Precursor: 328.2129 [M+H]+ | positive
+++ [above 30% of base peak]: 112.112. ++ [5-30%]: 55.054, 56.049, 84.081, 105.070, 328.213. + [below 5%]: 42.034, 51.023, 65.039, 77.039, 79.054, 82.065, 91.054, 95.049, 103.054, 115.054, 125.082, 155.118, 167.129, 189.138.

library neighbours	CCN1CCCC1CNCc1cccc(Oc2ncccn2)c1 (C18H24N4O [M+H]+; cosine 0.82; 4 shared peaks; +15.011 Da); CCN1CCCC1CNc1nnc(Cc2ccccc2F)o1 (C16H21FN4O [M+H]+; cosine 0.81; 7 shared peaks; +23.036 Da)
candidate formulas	C18H33NS2 (+0.6 ppm), C18H25N5O (-0.9 ppm), C10H29N7O3S (+1.1 ppm), C17H29NO5 (+3.2 ppm), C15H26FN5O2 (-4.4 ppm); 9 CHNOPSFCl formulas within 5 ppm
formula	C18H25N5O
fragments	112.112 C7H14N+, 105.070 C8H9+, 84.081 C5H10N+, 56.049 C3H6N+, 55.054 C4H7+
smiles	CCN1CCCC(NC(=O)c2cn(CCc3ccccc3)nn2)C1
instrument	Orbitrap ID-X, MSn scans merged into one pseudo-MS2
collision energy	merged NCE 20/30/40/60
